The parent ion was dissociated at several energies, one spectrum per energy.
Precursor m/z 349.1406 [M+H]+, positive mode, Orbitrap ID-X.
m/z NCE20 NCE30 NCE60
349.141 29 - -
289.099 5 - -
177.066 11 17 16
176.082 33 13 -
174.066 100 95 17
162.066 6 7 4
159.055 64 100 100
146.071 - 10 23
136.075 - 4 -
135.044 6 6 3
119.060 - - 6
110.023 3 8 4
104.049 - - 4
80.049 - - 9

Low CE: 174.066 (C9H8N3O+) most intense. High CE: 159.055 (C9H7N2O+) most intense.
1. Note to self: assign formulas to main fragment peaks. 176.082 C9H10N3O+; 174.066 C9H8N3O+; 159.055 C9H7N2O+; 146.071 C8H8N3+
2. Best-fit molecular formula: C18H16N6O2
3. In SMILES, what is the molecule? Cn1nc(C(=O)N2CCc3nc4cc[nH]n4c(=O)c3C2)c2ccccc21
4. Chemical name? 7-[(1-methyl-1H-indazol-3-yl)carbonyl]-5,6,7,8-tetrahydropyrazolo[1,5-a]pyrido[4,3-d]pyrimidin-9(1H)-one
